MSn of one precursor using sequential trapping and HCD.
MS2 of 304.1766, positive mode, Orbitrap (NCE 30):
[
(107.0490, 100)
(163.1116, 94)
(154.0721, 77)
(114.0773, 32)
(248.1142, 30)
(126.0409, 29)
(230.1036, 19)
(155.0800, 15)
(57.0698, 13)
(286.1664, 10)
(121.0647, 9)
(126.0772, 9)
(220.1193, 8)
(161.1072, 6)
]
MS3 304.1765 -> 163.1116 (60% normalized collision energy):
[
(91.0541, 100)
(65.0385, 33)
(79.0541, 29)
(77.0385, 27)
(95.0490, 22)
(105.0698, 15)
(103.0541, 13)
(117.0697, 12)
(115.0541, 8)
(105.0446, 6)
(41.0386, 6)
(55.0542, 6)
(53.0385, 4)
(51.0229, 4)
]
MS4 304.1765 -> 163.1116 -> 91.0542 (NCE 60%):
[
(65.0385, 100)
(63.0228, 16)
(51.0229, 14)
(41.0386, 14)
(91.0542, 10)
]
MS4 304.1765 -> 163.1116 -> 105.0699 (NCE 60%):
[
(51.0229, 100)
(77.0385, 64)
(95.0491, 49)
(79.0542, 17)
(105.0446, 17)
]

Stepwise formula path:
C15H22N5O2+ -(C4H7N5O)-> C11H15O+ -(C4H8O)-> C7H7+
C15H22N5O2+ -(C4H7N5O)-> C11H15O+ -(C3H6O)-> C8H9+
Q: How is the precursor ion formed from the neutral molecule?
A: [M+H]+
Q: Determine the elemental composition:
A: C15H21N5O2
Q: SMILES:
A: CCC(C)c1ccc(OCC(=O)Nc2nnn(CC)n2)cc1
Q: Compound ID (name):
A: 2-[4-(butan-2-yl)phenoxy]-N-(2-ethyl-2H-tetrazol-5-yl)acetamide
